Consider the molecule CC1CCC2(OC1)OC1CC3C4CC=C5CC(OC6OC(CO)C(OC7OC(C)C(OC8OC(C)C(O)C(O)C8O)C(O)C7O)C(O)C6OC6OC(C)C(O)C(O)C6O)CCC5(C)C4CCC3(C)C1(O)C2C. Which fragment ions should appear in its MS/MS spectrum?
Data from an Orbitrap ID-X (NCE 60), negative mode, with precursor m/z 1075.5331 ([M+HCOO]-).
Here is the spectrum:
m/z:59.013, i:25, label:C2H3O2- / m/z:71.013, i:60, label:C3H3O2- / m/z:73.029, i:43, label:C3H5O2- / m/z:85.029, i:100, label:C4H5O2- / m/z:87.008, i:22, label:C3H3O3- / m/z:89.024, i:37, label:C3H5O3- / m/z:101.024, i:34, label:C4H5O3- / m/z:113.024, i:34, label:C5H5O3-
